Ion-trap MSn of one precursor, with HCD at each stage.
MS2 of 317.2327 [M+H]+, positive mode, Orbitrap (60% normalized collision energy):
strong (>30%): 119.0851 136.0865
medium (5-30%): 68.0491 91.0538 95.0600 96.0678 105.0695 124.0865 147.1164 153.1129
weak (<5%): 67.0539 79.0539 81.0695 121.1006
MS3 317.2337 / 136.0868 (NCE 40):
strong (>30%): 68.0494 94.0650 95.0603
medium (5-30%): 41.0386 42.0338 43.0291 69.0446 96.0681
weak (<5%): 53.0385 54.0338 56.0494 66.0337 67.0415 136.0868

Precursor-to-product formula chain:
C18H29N4O+, minus C11H19NO gives C7H10N3+
1. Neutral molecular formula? C18H28N4O
2. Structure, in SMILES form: Cn1nc(C2CC2)nc1CNC1(CO)C2CC3CC(C2)CC1C3
